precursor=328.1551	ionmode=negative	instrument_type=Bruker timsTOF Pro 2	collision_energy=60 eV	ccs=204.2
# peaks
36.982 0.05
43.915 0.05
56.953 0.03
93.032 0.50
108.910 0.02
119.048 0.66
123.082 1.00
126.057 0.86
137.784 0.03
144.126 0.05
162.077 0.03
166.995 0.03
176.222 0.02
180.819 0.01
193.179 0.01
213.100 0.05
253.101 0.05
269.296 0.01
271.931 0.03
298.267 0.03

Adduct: [M-H]-
Candidate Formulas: C10H25FN5O4P (-1.3 ppm), C12H29ClN3O3P (-3.4 ppm), C16H24FNO5 (-4.5 ppm), C12H28FN3O2S2 (+5.1 ppm); 37 CHNOPSFCl formulas within 10 ppm
Formula: C16H24FNO5
Fragments: 119.048 C8H7O-, 93.032 C6H5O-
Smiles: O=C(O)C1CCC(C2CCN(C(=O)C3(F)CCOCC3)CC2)O1
